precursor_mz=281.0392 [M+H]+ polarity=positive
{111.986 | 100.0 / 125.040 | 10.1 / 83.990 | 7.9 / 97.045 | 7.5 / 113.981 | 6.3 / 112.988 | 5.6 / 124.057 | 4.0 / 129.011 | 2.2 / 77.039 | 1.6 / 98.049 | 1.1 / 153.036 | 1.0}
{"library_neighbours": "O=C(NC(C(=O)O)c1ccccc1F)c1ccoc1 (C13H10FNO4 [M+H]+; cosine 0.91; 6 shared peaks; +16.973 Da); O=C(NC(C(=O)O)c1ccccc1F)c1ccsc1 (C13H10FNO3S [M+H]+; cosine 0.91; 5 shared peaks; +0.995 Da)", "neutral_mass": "280.0318", "candidate_formulas": "C12H9FN2O3S (+0.5 ppm), C7H16Cl2FN2O2P (+3.1 ppm), C20H8S (-9.8 ppm); 58 CHNOPSFCl formulas within 10 ppm", "formula": "C12H9FN2O3S", "fragments": "125.040 C7H6FO+, 124.057 C7H7FN+, 97.045 C6H6F+, 83.990 C3H2NS+", "groups": "carboxylic acid; amide; benzene ring; thiazole; aryl fluoride", "smiles": "c1ccc(C(NC(=O)c2cscn2)C(=O)O)c(F)c1", "instrument": "Bruker timsTOF Pro 2", "collision_energy": "40 eV", "ccs": "155.2"}
